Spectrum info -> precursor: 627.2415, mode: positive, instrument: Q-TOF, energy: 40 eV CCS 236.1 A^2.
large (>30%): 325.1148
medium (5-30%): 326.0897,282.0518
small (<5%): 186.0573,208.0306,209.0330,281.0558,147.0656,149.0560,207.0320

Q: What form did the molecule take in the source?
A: [2M+Na]+
Q: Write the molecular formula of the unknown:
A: C16H18N2O4
Q: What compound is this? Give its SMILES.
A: Cc1noc(-c2ccccc2)c1C(=O)OCCC(=O)N(C)C
